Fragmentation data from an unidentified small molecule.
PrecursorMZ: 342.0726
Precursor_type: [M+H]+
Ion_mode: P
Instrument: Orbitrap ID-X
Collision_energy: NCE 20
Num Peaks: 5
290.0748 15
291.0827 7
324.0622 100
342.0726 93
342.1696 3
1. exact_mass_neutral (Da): 341.0657
2. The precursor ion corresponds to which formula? C17H16N3OS2+
3. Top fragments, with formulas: 324.0622 C17H14N3S2+
4. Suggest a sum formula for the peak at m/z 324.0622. C17H14N3S2+
5. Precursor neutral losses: H2O (water) to 324.0622
6. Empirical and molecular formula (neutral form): C17H15N3OS2
7. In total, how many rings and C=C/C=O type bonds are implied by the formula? 12
8. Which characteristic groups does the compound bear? alcohol, benzene ring, pyridine, thiophene, thiazole
9. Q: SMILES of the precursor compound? CC(O)(CNc1nc2cnccc2s1)c1cc2ccccc2s1
